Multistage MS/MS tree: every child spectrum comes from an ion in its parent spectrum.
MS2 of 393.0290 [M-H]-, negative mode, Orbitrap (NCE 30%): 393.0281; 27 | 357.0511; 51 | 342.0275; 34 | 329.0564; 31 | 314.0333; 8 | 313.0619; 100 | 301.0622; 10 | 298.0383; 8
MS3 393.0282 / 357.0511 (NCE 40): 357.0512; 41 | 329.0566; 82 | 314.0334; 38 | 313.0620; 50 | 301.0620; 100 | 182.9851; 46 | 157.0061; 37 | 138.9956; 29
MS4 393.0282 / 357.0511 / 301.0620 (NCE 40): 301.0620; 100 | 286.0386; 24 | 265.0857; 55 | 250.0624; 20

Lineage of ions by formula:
C19H15Cl2O5-, minus ClH gives C19H14ClO5-, minus C2O2 gives C17H14ClO3-
- Which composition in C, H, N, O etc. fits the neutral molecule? C19H16Cl2O5
- Molecule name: Ustin II
- Structure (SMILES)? CC=C(C)c1c(Cl)c(O)c(C)c2c1Oc1cc(O)c(Cl)c(C)c1C(=O)O2
